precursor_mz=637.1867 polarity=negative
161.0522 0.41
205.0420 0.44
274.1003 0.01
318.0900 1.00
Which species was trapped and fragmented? [2M-H]-
What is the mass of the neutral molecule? 319.0968
Provide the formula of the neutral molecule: C15H14FN3O4
Deduced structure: O=C(O)C1COCCN1C(=O)c1ccn(-c2ccc(F)cc2)n1
MS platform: Bruker timsTOF Pro 2
Collision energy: 20/40/60 eV combined
CCS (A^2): 228.6
